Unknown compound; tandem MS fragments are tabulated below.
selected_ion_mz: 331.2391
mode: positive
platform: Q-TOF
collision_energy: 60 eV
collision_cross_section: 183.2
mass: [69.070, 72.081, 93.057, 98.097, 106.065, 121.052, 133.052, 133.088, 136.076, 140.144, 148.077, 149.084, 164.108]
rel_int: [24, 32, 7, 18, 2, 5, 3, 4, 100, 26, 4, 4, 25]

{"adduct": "[M+H]+", "formula": "C20H30N2O2", "groups": "amide; methoxy; tertiary amine; benzene ring", "smiles": "COc1ccc2c(c1)CCCN2C(=O)CN(C(C)C)C1CCCC1"}
